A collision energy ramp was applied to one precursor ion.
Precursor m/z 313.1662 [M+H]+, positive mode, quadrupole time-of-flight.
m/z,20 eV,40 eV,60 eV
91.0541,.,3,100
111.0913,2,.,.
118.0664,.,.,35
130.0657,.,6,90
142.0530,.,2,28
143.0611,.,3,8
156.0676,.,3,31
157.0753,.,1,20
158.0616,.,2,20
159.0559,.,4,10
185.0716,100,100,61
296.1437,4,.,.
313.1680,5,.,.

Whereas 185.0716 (C11H9N2O+) is the most intense fragment under gentle conditions, 91.0541 (C7H7+) prevails under harsh ones.
Q: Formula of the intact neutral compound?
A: C17H20N4O2
Q: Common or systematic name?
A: rac-N-[(1R,3S)-3-carbamoylcyclopentyl]-1-(2-methylphenyl)-1H-pyrazole-4-carboxamide
Q: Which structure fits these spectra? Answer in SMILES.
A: n1(-c2ccccc2C)cc(C(=O)NC2CCC(C(N)=O)C2)cn1
